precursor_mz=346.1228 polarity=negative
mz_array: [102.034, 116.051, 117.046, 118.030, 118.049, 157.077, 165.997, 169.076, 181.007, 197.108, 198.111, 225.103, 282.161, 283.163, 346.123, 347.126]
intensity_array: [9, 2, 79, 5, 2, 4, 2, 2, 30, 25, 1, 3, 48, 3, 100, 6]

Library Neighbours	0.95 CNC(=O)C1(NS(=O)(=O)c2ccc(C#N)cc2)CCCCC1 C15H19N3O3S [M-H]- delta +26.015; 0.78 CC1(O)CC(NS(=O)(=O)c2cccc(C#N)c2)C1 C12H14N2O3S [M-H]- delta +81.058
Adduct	[M-H]-
Candidate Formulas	C17H21N3O3S (-0.8 ppm), C9H26ClN7OS2 (-8.1 ppm), C19H19F2NO3 (-9.3 ppm); 72 CHNOPSFCl formulas within 10 ppm
Formula	C17H21N3O3S
Precursor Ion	C17H20N3O3S-
Fragments	181.007 C7H5N2O2S-, 102.034 C7H4N-
Smiles	C=CCNC(=O)C1(NS(=O)(=O)c2ccc(C#N)cc2)CCCCC1
Instrument	Bruker timsTOF Pro 2
Collision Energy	stepped 20/40/60 eV
Ccs	180.6
